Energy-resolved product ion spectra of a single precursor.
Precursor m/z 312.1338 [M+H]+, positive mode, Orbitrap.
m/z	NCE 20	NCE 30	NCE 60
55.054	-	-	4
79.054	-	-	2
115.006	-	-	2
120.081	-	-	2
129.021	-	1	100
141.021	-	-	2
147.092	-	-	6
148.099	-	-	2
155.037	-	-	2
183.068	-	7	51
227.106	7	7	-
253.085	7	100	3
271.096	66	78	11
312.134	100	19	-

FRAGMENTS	271.096 C9H14ClN7O+; 253.085 C11H14ClN4O+
FORMULA	C12H18ClN7O
SMILES	C(N)(N)=NC(=O)c1nc(Cl)c(N2CCCCCC2)nc1N
NAME	n,n-hexamethyleneamiloride
